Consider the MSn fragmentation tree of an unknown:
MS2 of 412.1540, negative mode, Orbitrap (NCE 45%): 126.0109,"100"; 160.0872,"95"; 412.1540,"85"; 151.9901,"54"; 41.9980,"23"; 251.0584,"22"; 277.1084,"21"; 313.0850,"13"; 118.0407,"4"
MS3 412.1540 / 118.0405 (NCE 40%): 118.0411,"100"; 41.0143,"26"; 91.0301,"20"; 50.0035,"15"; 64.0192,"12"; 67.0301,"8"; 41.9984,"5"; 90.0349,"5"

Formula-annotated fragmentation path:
C21H23ClN5O2-, minus C15H19ClN2O2 gives C6H4N3-
Question: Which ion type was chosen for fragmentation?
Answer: [M-H]-
Question: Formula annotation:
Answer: C21H24ClN5O2
Question: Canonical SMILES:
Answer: CC(C)CNC(=O)c1ccc(NC(=O)c2cnc3c(cnn3C(C)C)c2)cc1Cl
Question: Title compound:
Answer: N-{3-chloro-4-[(2-methylpropyl)carbamoyl]phenyl}-1-(propan-2-yl)-1H-pyrazolo[3,4-b]pyridine-5-carboxamide
